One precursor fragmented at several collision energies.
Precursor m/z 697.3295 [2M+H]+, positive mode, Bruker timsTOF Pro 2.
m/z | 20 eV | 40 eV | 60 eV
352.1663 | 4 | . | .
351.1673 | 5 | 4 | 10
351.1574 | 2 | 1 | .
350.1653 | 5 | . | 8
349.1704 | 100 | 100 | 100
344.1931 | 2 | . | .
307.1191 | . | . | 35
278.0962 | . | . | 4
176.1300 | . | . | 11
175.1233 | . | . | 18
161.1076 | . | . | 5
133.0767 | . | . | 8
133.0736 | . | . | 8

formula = C17H24N4O2S
smiles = CC(C)N1Cc2cccc(NS(=O)(=O)c3cn(C(C)C)cn3)c2C1
